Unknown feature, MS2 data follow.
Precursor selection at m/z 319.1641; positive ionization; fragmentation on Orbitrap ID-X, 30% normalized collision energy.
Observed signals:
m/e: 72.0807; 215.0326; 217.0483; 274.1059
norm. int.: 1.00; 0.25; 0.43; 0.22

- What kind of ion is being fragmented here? [M+H]+
- What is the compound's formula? C18H23FN2S
- Annotated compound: N~1~-{2-[(2-fluorophenyl)sulfanyl]benzyl}-N~1~,N~2~,N~2~-trimethyl-1,2-ethanediamine
- 2D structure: CN(C)CCN(C)Cc1ccccc1Sc1ccccc1F
